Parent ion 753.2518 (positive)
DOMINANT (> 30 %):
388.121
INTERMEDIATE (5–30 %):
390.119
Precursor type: [2M+Na]+. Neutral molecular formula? C19H19N5OS. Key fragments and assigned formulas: 388.121 C19H19N5NaOS+. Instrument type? Bruker timsTOF Pro 2. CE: stepped 20/40/60 eV. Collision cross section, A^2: 261.7.
